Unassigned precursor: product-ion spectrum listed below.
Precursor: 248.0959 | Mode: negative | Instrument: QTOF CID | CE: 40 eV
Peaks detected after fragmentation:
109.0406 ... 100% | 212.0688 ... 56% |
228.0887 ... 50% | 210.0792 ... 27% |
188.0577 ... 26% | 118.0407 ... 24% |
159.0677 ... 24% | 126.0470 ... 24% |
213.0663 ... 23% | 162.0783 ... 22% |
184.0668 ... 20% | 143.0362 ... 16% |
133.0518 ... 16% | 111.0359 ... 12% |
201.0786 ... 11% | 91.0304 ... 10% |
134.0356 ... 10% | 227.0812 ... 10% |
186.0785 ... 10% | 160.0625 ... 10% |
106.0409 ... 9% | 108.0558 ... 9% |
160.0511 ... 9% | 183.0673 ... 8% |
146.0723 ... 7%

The [M-H]- assignment implies a neutral mass of 248.0959 + 1.0073 = 249.1032 Da.
Accurate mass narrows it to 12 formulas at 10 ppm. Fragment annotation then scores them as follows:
C8H13F2N5O2 -2.2 ppm, 55%
C11H12FN5O +2.4 ppm, 96%
C9H17FN3O2P -4.3 ppm, 71%
C10H16FNO5 +7.7 ppm, 57%
For C11H12FN5O, m/z 212.0688 corresponds to C11H8N4O-; C9H17FN3O2P offers no such fragment.
Looks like C11H12FN5O is the answer: fragments fit, +2.4 ppm, RDBE 8.
Can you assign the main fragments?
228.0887 C11H10N5O-, loss of hydrogen fluoride (FH)
213.0663 C10H7N5O-, loss of CH4F
212.0688 C11H8N4O-, loss of FH3N
126.0470 C5H5FN3-, loss of C6H6N2O
118.0407 C6H4N3-, loss of C5H7FN2O
111.0359 C5H4FN2-, loss of C6H7N3O
109.0406 C5H5N2O-, loss of C6H6FN3
These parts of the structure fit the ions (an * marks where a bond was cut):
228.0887 *c1c(C)ncnc1NCc1nc(C)cc(=O)[nH]1
126.0470 *Nc1ncnc(C)c1F
118.0407 *CNc1ncnc(C)c1*
111.0359 *c1ncnc(C)c1F
Record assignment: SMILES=Cc1cc(=O)[nH]c(CNc2ncnc(C)c2F)n1; formula=C11H12FN5O
